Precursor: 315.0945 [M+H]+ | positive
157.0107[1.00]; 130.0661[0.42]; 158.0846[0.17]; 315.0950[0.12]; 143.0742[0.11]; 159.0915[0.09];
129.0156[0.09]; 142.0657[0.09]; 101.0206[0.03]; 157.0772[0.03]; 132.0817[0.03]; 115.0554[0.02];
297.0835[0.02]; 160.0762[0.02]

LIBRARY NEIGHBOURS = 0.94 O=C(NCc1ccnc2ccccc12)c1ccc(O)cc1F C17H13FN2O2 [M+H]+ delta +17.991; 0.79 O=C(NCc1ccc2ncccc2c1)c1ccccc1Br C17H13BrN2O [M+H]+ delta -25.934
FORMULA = C17H12F2N2O2
FRAGMENTS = 159.0915 C10H11N2+, 157.0107 C7H3F2O2+, 129.0156 C6H3F2O+
NAME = 3,5-difluoro-4-hydroxy-N-[(quinolin-4-yl)methyl]benzamide
SMILES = c1cccc2nccc(CNC(=O)c3cc(F)c(O)c(F)c3)c12
INSTRUMENT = Bruker timsTOF Pro 2
COLLISION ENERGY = 40 eV
CCS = 174.6
